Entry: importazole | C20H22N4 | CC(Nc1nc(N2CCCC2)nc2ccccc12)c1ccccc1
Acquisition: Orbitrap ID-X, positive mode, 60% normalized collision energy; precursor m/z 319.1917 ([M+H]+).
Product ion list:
72.0805:10[C4H10N+] 79.0539:4[C6H7+] 103.0540:4[C8H7+] 105.0695:67[C8H9+] 144.0556:4[C8H6N3+] 146.0707:3[C8H8N3+] 156.0555:5[C9H6N3+] 161.0823:4 173.0822:28[C9H9N4+] 198.1023:6[C12H12N3+] 213.1138:29[C12H13N4+] 215.1295:100[C12H15N4+]
